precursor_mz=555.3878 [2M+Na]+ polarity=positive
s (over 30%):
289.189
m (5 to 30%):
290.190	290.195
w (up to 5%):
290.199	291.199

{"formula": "C15H26N2O2", "fragments": "289.189 C15H26N2NaO2+", "instrument": "Bruker timsTOF Pro 2", "collision_energy": "40 eV", "ccs": "250.8"}
